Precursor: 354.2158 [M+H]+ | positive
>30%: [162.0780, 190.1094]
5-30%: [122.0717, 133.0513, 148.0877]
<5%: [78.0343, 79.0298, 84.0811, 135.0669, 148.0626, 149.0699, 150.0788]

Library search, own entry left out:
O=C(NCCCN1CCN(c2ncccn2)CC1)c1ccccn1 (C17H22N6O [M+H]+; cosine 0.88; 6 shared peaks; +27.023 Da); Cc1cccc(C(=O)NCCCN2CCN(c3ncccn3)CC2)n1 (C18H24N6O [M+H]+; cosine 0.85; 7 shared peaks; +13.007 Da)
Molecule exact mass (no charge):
353.2076
Based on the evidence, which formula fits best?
C17H23N9
Which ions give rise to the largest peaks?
190.1094 C9H12N5+, 162.0780 C7H8N5+, 148.0877 C8H10N3+, 133.0513 C6H5N4+, 122.0717 C6H8N3+
Connectivity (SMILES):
c1nn(C)c2ncnc(NCCCN3CCN(c4ncccn4)CC3)c12
Which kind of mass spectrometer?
Bruker timsTOF Pro 2
Which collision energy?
60 eV
CCS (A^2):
186.5
